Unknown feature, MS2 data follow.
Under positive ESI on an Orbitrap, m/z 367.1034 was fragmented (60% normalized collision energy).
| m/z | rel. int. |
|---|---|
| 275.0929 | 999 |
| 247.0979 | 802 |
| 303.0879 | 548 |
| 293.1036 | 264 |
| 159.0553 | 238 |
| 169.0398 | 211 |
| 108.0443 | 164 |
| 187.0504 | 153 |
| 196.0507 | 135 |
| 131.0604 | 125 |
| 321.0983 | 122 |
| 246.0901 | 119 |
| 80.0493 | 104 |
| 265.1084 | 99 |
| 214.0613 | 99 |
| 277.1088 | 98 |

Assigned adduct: [M+H]+. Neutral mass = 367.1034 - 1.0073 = 366.0961 Da.
How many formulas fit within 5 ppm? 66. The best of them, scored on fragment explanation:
C10H15F5N4O5 -0.4 ppm, 79%
C18H14N4O5 -0.8 ppm, 100%
C10H18N6O7S +1.0 ppm, 80%
C12H15N8O4P +2.0 ppm, 84%
C11H14N10O3S -2.7 ppm, 95%
The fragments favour C18H14N4O5 (-0.8 ppm; RDBE 14).
Reading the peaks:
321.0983 C17H13N4O3+, loss of formic acid (or H2O + CO) (CH2O2)
303.0879 C17H11N4O2+, loss of CH4O3
293.1036 C16H13N4O2+, loss of C2H2O3
275.0929 C16H11N4O+, loss of C2H4O4
247.0979 C15H11N4+, loss of C3H4O5
196.0507 C11H6N3O+, loss of C7H9NO4
169.0398 C10H5N2O+, loss of C8H10N2O4
108.0443 C6H6NO+, loss of C12H9N3O4
80.0493 C5H6N+, loss of C13H9N3O5
The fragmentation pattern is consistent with O=C(O)c1cccc(Nc2nccc(Nc3ccc(O)c(C(=O)O)c3)n2)c1, formula C18H14N4O5.
